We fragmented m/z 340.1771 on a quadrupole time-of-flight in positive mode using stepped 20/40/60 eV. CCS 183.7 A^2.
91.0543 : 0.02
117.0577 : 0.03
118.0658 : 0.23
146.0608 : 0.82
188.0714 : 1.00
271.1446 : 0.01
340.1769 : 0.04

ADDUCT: [M+H]+
FORMULA: C18H21N5O2
FRAGMENTS: 188.0714 C11H10NO2+, 146.0608 C9H8NO+, 118.0658 C8H8N+, 117.0577 C8H7N+
SMILES: CC(=O)N1CCc2cc(C(=O)N3CCCC(n4cncn4)C3)ccc21
NAME: 1-{5-[3-(1H-1,2,4-triazol-1-yl)piperidine-1-carbonyl]-2,3-dihydro-1H-indol-1-yl}ethan-1-one
